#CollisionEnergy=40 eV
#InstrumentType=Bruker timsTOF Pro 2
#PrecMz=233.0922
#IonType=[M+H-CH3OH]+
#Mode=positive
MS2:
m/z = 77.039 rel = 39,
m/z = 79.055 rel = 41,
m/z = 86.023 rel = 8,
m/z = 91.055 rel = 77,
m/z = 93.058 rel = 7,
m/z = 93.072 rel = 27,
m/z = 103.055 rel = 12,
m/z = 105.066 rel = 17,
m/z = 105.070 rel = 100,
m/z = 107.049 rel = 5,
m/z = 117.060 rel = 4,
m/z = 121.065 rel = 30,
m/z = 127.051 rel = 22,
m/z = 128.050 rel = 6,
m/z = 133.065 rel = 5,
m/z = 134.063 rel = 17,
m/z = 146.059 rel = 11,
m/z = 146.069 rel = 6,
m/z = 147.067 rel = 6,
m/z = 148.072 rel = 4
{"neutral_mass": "264.1110", "candidate_formulas": "C13H16N2O4 (+0.5 ppm), C16H15F3 (-5.5 ppm), C11H15F3N2O2 (+9.8 ppm); 18 CHNOPSFCl formulas within 10 ppm", "formula": "C13H16N2O4", "fragments": "121.065 C8H9O+, 105.070 C8H9+, 91.055 C7H7+, 79.055 C6H7+, 77.039 C6H5+", "smiles": "COCc1nn(CCOc2ccccc2C)c(=O)o1"}
